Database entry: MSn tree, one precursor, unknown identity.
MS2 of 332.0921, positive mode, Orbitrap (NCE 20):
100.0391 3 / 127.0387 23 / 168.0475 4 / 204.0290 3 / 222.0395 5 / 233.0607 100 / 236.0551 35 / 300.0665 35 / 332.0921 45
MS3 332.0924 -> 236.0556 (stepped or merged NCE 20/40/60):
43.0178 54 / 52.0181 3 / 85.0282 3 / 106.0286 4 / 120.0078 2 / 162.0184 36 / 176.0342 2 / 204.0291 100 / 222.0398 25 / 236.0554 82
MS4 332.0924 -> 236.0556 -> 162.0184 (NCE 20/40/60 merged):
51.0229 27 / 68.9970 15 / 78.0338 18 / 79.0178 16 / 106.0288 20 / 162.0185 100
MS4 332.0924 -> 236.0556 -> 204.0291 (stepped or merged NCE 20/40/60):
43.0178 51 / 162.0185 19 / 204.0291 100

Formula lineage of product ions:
C17H15FNO5+ -(C6H5F)-> C11H10NO5+ -(C3H6O2)-> C8H4NO3+
C17H15FNO5+ -(C6H5F)-> C11H10NO5+ -(CH4O)-> C10H6NO4+
1. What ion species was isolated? [M+H]+
2. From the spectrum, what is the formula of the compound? C17H14FNO5
3. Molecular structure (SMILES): COC(=O)C1=C(N)Oc2cc(C)oc(=O)c2C1c1ccccc1F
